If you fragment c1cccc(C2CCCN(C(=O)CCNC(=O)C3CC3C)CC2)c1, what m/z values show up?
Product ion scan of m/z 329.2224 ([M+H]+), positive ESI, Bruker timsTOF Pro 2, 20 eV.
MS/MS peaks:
83.049 6 (C5H7O+) / 112.076 4 (C6H10NO+) / 154.087 50 (C8H12NO2+) / 176.144 100 (C12H18N+) / 230.154 25 (C15H20NO+) / 247.181 16 (C15H23N2O+) / 329.223 85 (C20H29N2O2+)
